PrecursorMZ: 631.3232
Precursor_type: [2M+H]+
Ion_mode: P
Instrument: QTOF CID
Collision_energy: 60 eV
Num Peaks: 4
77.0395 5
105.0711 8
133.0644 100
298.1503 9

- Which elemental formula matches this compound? C17H21N3O3
- Diagnostic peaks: 77.0395 = phenyl
- Which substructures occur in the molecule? amide, benzene ring
- What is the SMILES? Cc1cc(C)cc(C(=O)NCC(=O)N(C)c2c(C)noc2C)c1
